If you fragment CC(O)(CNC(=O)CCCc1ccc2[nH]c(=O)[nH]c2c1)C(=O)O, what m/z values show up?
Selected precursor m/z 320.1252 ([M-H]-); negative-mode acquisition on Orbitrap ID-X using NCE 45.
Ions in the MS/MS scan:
strong (>30%): 118.0504 [C4H8NO3-] 159.0556 [C9H7N2O-] 201.0661 [C11H9N2O2-] 274.1190 [C14H16N3O3-]
medium (5-30%): 70.0292 [C3H4NO-] 72.0449 [C3H6NO-] 98.0242 [C4H4NO2-] 100.0398 [C4H6NO2-] 114.0554 [C5H8NO2-] 126.0554 [C6H8NO2-] 147.0556 [C8H7N2O-] 218.0926 [C11H12N3O2-]
weak (<5%): 44.9977 [CHO2-] 58.0292 [C2H4NO-] 145.0399 [C8H5N2O-] 146.0479 [C8H6N2O-]
